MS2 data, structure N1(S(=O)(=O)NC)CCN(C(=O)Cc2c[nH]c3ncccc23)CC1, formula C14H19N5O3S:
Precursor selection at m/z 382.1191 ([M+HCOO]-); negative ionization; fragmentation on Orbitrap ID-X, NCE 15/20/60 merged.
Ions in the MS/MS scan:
m_z 63.9620, RelativeIntensity 3;
m_z 64.9698, RelativeIntensity 4;
m_z 92.9885, RelativeIntensity 4;
m_z 93.9963, RelativeIntensity 13;
m_z 107.9756, RelativeIntensity 3;
m_z 109.0072, RelativeIntensity 6;
m_z 131.0609, RelativeIntensity 5;
m_z 147.0558, RelativeIntensity 13;
m_z 157.0400, RelativeIntensity 6;
m_z 178.0649, RelativeIntensity 28;
m_z 243.1246, RelativeIntensity 9;
m_z 336.1132, RelativeIntensity 100
